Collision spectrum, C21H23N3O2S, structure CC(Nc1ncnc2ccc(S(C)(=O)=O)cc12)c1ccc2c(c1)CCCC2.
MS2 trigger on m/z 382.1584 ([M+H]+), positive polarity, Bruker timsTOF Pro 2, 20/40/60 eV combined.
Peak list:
mass: 224.0501 abundance: 1000
mass: 159.1179 abundance: 708
mass: 117.0709 abundance: 259
mass: 145.0645 abundance: 238
mass: 131.0866 abundance: 90
mass: 382.1596 abundance: 89
mass: 115.0554 abundance: 32
mass: 91.0555 abundance: 27
mass: 118.0538 abundance: 22
CCS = 202.1
